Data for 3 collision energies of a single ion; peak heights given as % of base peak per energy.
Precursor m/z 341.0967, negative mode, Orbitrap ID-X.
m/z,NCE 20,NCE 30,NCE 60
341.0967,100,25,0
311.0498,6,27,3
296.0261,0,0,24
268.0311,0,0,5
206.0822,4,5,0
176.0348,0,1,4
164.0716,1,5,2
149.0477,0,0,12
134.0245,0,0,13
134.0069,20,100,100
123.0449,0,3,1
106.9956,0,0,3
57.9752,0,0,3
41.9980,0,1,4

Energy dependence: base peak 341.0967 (C18H17N2O3S-) at low CE -> 134.0069 (C7H4NS-) at high CE.
adduct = [M-H]-
fragments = 311.0498 C16H11N2O3S-; 134.0069 C7H4NS-
formula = C18H18N2O3S
smiles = COc1ccc(C(C)NC(=O)c2ccc3ncsc3c2)cc1OC
